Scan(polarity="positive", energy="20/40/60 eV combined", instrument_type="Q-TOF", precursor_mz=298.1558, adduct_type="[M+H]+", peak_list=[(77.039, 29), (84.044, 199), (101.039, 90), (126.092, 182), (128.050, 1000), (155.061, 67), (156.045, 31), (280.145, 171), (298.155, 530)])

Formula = C17H19N3O2
Smiles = CC(C)N1CCC(NC(=O)c2nccc3ccccc23)C1=O
